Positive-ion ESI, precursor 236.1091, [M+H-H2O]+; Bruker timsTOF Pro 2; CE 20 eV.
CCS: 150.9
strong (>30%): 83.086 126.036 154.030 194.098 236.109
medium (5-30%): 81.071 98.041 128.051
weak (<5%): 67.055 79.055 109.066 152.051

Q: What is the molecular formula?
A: C13H16FNO3
Q: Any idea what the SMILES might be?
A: O=C(CC1(O)CCCC1)Nc1c(O)cccc1F
